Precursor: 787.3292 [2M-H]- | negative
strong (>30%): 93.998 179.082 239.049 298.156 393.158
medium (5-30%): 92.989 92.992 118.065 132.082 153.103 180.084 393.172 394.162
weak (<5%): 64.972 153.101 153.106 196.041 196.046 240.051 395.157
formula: C18H26N4O4S
fragments: 298.156 C17H20N3O2-, 179.082 C9H11N2O2-, 132.082 C9H10N-, 93.998 CH4NO2S-, 92.989 CH3NO2S-
smiles: O=C1C2CCCN(C(=O)NCc3ccc(CS(=O)(=O)NC)cc3)C2CN1C
instrument: Bruker timsTOF Pro 2
collision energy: 60 eV
ccs: 271.1
